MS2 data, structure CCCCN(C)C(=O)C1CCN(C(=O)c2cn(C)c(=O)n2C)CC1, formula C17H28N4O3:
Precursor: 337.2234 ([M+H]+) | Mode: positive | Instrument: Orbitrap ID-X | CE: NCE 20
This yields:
BEGIN PEAKS
(225.1599, 100) (C12H21N2O2+)
(182.1540, 13) (C11H20NO+)
(156.1016, 3)
(139.0501, 14) (C6H7N2O2+)
(114.0913, 6) (C6H12NO+)
(88.1120, 4) (C5H14N+)
END PEAKS
